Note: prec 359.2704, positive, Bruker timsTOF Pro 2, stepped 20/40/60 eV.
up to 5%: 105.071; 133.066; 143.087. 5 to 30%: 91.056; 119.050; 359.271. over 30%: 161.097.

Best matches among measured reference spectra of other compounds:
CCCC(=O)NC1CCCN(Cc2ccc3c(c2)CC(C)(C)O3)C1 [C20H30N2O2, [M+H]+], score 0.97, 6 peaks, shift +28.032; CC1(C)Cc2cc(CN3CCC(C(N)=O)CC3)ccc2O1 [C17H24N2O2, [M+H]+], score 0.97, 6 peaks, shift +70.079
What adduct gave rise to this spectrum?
[M+H]+
What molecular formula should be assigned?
C22H34N2O2
Formula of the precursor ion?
C22H35N2O2+
Translate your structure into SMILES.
CC(C)C(C)NC(=O)C1CCN(Cc2ccc3c(c2)CC(C)(C)O3)CC1
